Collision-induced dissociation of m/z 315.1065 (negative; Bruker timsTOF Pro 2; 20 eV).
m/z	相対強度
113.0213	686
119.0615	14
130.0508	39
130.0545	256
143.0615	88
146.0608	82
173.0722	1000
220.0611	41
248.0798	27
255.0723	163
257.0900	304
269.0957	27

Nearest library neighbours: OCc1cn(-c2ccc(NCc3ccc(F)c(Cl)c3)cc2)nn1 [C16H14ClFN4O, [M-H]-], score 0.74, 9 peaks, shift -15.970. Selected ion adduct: [M-H]-. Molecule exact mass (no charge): 316.1136. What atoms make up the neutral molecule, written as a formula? C16H14F2N4O. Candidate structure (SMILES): OCc1cn(-c2ccc(NCc3ccc(F)c(F)c3)cc2)nn1.
